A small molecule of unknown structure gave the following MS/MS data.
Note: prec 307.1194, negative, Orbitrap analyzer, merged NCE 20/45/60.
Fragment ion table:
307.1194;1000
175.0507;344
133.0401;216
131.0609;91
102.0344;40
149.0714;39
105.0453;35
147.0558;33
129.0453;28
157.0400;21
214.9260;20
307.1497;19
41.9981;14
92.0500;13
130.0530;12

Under [M-H]-, neutral M equals 307.1194 + 1.0073 = 308.1267 Da.
Exam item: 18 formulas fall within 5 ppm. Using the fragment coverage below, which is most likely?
C17H16N4O2 -2.1 ppm, 98%
C12H16F4N4O +2.1 ppm, 54%
C8H18FN8O2P -2.5 ppm, 95%
C10H13FN10O +2.9 ppm, 60%
C9H18ClFN8O -3.0 ppm, 50%
C17H16N4O2 is favoured by the fragmentation data (-2.1 ppm; RDBE 12).
Assigned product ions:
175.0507 C9H7N2O2-, loss of C8H8N2
149.0714 C8H9N2O-, loss of C9H6N2O
147.0558 C8H7N2O-, loss of C9H8N2O
133.0401 C7H5N2O-, loss of C10H10N2O
131.0609 C8H7N2-, loss of C9H8N2O2
105.0453 C6H5N2-, loss of C11H10N2O2
102.0344 C7H4N-, loss of C10H11N3O2
Best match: CC(=O)Nc1ccc(NC(=O)c2cccc3ncn(C)c23)cc1 [C17H16N4O2]
